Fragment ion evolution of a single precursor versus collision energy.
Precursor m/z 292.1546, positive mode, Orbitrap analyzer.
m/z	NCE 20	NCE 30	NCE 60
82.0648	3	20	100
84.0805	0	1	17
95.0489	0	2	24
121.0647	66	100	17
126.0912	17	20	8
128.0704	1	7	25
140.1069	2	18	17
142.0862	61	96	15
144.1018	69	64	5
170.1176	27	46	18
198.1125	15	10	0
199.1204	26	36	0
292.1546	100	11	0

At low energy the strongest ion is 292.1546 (C16H22NO4+), but at high energy 82.0648 (C5H8N+) outgrows it.
Which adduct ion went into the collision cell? [M+H]+
Formula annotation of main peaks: 199.1204 C10H17NO3+, 198.1125 C10H16NO3+, 170.1176 C9H16NO2+, 144.1018 C7H14NO2+, 142.0862 C7H12NO2+, 140.1069 C8H14NO+, 128.0704 C6H10NO2+, 126.0912 C7H12NO+
Based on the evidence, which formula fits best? C16H21NO4
Elucidated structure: CC(Oc1ccccc1)C(=O)N1CCC(CC(=O)O)CC1
